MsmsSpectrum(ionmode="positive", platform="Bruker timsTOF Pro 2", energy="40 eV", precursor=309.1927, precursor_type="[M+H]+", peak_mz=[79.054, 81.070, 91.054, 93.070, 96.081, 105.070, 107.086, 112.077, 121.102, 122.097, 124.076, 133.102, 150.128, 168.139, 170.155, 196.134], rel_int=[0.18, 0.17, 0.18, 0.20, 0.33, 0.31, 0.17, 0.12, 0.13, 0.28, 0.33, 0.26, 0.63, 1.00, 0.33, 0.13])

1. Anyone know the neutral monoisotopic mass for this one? 308.1848
2. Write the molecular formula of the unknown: C15H24N4O3
3. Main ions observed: 170.155 C10H20NO+, 168.139 C10H18NO+, 150.128 C10H16N+, 124.076 C7H10NO+, 96.081 C6H10N+
4. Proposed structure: C(NC(=O)N1CCCC(CC2CCOC2)C1)c1nonc1C
